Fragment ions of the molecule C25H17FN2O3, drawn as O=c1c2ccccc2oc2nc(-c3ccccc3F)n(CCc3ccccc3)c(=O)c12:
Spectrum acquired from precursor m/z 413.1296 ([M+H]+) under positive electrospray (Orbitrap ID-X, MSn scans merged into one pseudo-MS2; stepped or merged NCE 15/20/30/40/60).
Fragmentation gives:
# MZ	intensity
51.0229	9
77.0384	8
79.0539	12
95.0489	6
103.0539	8
105.0695	100
309.0671	3
413.1292	75
